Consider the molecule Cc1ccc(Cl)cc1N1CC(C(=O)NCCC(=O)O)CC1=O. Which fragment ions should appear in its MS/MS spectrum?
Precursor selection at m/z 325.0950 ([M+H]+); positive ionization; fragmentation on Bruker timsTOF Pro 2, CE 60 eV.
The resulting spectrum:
154.041 100;
152.026 24;
126.025 37 = C7H7Cl+;
125.016 87 = C7H6Cl+;
119.074 32 = C8H9N+;
118.066 34 = C8H8N+;
117.059 15 = C8H7N+;
99.001 24;
92.058 17;
91.054 18 = C7H7+;
89.038 38 = C7H5+
CCS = 177.3
